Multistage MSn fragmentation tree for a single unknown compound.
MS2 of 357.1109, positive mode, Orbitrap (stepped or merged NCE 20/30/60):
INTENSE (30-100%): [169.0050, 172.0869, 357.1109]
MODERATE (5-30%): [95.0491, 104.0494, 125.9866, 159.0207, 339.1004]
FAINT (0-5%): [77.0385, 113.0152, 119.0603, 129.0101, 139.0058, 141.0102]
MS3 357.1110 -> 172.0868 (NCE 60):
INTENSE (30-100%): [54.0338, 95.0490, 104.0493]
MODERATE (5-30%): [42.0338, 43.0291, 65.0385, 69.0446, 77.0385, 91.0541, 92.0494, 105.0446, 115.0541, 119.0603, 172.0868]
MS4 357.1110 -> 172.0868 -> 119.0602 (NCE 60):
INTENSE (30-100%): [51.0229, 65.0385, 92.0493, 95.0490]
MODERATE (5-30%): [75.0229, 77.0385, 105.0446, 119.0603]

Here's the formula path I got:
C18H18ClN4O2+ -(C8H8ClNO2)-> C10H10N3+ -(C3H3N)-> C7H7N2+
Fragmented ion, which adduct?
[M+H]+
Molecular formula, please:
C18H17ClN4O2
Report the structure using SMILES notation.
c1c(OC)cc(Cl)cc1C(=O)NCCc1nc(-c2ccccc2)n[nH]1
